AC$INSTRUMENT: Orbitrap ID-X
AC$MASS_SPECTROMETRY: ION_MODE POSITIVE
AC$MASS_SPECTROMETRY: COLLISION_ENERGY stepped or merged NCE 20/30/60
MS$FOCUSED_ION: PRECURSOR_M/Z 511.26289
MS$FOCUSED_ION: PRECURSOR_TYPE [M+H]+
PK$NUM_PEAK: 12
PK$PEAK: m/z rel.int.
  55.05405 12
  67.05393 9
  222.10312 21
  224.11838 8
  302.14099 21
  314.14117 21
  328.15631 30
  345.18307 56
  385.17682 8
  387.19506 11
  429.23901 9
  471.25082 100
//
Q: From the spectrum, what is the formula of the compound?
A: C27H32F2N6O2
Q: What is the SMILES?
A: CC(=O)N1CCc2c(c(N3CCCc4cc(-c5cnn(C)c5)c(C(F)F)cc43)nn2C2CCOCC2)C1
